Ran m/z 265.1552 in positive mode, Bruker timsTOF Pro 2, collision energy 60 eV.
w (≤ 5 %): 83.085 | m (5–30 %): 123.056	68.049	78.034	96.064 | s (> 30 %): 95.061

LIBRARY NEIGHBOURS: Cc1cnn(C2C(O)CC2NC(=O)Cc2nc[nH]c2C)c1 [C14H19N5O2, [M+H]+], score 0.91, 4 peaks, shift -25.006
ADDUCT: [M+H]+
FORMULA: C14H20N2O3
RDBE: 6
SMILES: COC(=O)c1[nH]c(C)cc1NC(=O)CC1CCCC1
